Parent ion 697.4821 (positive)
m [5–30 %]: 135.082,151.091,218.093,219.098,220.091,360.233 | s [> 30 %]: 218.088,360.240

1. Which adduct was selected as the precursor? [2M+Na]+
2. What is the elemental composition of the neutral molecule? C17H31N5O2
3. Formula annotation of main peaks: 218.093 C11H12N3O2+
4. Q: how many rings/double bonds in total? 5
5. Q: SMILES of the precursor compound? COCCn1nc(C)c(NC(=O)N2CCN(C)CC2C(C)C)c1C
6. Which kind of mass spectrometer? Bruker timsTOF Pro 2
7. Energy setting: 60 eV
8. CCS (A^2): 257.0
